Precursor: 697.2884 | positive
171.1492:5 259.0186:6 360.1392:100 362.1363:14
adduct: [2M+Na]+
formula: C13H27N3O3S2
fragments: 171.1492 C9H19N2O+
groups: sulfonamide, urea, thioether
smiles: CCCN(CCC)C(=O)NCCS(=O)(=O)N1CCSCC1
instrument: Bruker timsTOF Pro 2
collision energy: 20/40/60 eV combined
ccs: 259.7
